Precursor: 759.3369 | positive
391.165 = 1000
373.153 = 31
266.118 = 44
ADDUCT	[2M+Na]+
FORMULA	C21H24N2O4
FRAGMENTS	373.153 C21H22N2NaO3+
SMILES	CCN(CC(=O)Nc1ccc2c(c1)OCCO2)C(=O)c1ccc(C)cc1C
INSTRUMENT	Bruker timsTOF Pro 2
COLLISION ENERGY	60 eV
CCS	278.7
